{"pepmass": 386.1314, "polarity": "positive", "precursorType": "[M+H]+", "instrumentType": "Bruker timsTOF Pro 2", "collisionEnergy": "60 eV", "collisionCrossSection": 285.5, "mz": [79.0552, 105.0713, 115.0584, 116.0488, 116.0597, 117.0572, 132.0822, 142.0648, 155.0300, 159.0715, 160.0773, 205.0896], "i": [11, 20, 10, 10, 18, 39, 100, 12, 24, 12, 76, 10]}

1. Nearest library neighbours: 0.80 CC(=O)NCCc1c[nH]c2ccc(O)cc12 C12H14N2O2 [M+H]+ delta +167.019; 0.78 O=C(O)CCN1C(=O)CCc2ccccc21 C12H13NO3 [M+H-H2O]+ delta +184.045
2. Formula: C20H17F2N3O3
3. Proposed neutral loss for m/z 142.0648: C10H10F2N2O3
4. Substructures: amide; lactam; benzene ring; indole
5. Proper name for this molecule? 4-(difluoromethoxy)-N-[1-(2-oxo-2,3-dihydro-1H-indol-5-yl)ethyl]-1H-indole-2-carboxamide
6. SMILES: CC(NC(=O)c1cc2c(OC(F)F)cccc2[nH]1)c1ccc2c(c1)CC(=O)N2
